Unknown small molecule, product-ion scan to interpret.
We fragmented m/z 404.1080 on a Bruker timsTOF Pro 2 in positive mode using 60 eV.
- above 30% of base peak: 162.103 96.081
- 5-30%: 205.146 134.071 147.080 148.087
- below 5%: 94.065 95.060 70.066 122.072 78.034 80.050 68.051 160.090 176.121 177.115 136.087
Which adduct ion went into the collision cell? [M+H]+. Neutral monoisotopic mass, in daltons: 403.1008. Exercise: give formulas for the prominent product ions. 205.146 C11H17N4+, 162.103 C9H12N3+, 148.087 C8H10N3+, 134.071 C7H8N3+, 96.081 C6H10N+, 95.060 C5H7N2+, 94.065 C6H8N+, 70.066 C4H8N+. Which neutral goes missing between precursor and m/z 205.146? C7H6BrNO. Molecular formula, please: C18H22BrN5O. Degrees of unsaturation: 10. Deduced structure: C1(c2nc(C3CCN(CC(=O)Nc4ccc(Br)cc4)CC3)n[nH]2)CC1.
